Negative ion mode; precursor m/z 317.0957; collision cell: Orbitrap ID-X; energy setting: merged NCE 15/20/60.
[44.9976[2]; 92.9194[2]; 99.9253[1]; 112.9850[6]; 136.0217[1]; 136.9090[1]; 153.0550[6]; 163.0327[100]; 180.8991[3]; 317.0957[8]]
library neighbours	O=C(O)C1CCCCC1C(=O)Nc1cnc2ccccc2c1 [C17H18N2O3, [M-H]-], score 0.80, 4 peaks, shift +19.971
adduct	[M-H]-
candidate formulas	C12H22F3O2PS (-0.1 ppm), C9H15FN8O2S (+2.2 ppm), C16H18N2O3S (-2.6 ppm), C11H21F2O6P (-4.4 ppm), C9H23N2O6PS (+4.8 ppm); 34 CHNOPSFCl formulas within 5 ppm
formula	C16H18N2O3S
fragments	163.0327 C8H7N2S-, 153.0550 C8H9O3-
groups	carboxylic acid, amide, benzene ring, thiazole
smiles	Cc1cccc2sc(NC(=O)C3CCCCC3C(=O)O)nc12
